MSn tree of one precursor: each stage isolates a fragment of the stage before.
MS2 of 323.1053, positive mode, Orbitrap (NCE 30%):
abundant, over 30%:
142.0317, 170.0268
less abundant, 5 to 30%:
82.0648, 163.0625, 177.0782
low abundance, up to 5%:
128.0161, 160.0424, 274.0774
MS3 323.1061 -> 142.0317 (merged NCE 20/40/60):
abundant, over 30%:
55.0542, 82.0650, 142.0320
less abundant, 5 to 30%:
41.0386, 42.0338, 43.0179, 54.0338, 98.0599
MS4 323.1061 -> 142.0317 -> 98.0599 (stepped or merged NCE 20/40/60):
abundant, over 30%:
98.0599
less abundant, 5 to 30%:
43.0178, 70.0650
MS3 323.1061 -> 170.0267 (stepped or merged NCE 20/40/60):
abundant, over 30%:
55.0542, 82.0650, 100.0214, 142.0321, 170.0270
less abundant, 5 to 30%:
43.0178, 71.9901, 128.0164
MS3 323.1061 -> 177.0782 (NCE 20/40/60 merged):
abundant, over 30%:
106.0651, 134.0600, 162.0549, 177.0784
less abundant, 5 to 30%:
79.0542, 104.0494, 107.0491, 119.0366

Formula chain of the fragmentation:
C15H19N2O4S+ -(C9H11NO3)-> C6H8NOS+ -(CS)-> C5H8NO+
C15H19N2O4S+ -(C8H11NO2)-> C7H8NO2S+
C15H19N2O4S+ -(C5H8NO2S)-> C10H11NO2+
Adduct: [M+H]+
Formula: C15H18N2O4S
Smiles: COc1ccc(NC(=O)CSc2nc(C)c(C)o2)cc1OC
Name: N-(3,4-dimethoxyphenyl)-2-[(4,5-dimethyl-1,3-oxazol-2-yl)sulfanyl]acetamide
